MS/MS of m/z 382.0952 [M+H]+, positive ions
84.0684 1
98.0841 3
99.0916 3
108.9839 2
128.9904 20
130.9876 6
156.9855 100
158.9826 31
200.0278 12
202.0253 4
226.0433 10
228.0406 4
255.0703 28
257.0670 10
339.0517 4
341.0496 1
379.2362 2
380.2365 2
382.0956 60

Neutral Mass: 381.0867
Candidate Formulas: C15H16ClF4N3O2 (+3.2 ppm), C11H20F4N3O3PS (-5.2 ppm), C11H23ClF2N3O3PS (+6.5 ppm), C15H22Cl2FN3OS (+9.1 ppm); 146 CHNOPSFCl formulas within 10 ppm
Formula: C15H16ClF4N3O2
Groups: amide, tertiary amine, benzene ring, piperazine, trifluoromethyl, aryl fluoride, aryl chloride
Smiles: O=C(CN1CCN(C(=O)c2cc(Cl)ccc2F)CC1)NCC(F)(F)F
Instrument: Bruker timsTOF Pro 2
Collision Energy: stepped 20/40/60 eV
Ccs: 190.5
